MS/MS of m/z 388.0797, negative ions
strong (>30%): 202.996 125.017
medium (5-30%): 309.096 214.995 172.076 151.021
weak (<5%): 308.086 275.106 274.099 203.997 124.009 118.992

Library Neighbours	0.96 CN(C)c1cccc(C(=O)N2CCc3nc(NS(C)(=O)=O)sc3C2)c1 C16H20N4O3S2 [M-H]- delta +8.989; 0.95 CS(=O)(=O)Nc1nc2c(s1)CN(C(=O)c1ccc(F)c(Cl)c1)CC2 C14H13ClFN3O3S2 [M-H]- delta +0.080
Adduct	[M-H]-
Formula	C18H19N3O3S2
Fragments	309.096 C17H15N3OS-; 308.086 C17H14N3OS-; 214.995 C7H7N2O2S2-; 202.996 C6H7N2O2S2-; 172.076 C11H10NO-; 125.017 C5H5N2S-
Smiles	CS(=O)(=O)Nc1nc2c(s1)CN(C(=O)c1ccc3c(c1)CCC=C3)CC2
Instrument	Bruker timsTOF Pro 2
Collision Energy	40 eV
Ccs	199.8
